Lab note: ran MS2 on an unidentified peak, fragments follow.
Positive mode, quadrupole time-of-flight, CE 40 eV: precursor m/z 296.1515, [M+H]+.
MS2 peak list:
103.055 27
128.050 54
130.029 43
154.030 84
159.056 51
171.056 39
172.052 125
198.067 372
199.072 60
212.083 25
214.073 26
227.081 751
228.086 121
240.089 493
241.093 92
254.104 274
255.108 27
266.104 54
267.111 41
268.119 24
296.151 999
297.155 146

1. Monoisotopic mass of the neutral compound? 295.1433
2. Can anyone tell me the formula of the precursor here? C16H18N5O+
3. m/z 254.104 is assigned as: C13H12N5O+
4. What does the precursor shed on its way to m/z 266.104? C2H6
5. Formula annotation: C16H17N5O
6. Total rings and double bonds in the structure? 11
7. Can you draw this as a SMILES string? CC1(C)CCc2nnc(-c3n[nH]c(=O)c4ccccc34)n2C1
8. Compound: 4-{6,6-dimethyl-5H,6H,7H,8H-[1,2,4]triazolo[4,3-a]pyridin-3-yl}-1,2-dihydrophthalazin-1-one
